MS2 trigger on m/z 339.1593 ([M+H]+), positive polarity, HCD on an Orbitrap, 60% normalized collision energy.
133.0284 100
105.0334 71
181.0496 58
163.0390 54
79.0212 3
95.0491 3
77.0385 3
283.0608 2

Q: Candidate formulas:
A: C13H24ClFN4O3 (-0.2 ppm), C21H22O4 (+0.6 ppm), C12H16F2N10 (-2.1 ppm), C9H22F4N6OS (+2.5 ppm); 24 CHNOPSFCl formulas within 5 ppm
Q: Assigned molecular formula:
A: C21H22O4
Q: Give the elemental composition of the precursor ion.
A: C21H23O4+
Q: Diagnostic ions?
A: 105.0334 = benzoyl; 77.0385 = phenyl
Q: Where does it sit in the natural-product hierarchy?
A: Shikimates and Phenylpropanoids > Flavonoids
Q: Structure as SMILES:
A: COc1ccc(C(=O)C=Cc2ccc(O)cc2)c(O)c1CC=C(C)C
Q: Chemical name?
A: 4-Hydroxyderricin
Q: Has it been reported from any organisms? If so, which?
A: Angelica keiskei, Angelica archangelica
